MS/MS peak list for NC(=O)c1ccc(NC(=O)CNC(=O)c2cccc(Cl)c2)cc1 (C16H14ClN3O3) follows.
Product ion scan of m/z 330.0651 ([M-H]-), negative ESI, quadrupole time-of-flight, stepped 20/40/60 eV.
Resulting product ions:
        #        mz Abundance
-----------------------------
        1   92.0512        56
        2  117.0466        21
        3  135.0569       100
        4  150.0116        18
        5  194.0014        75
        6  330.0657        51
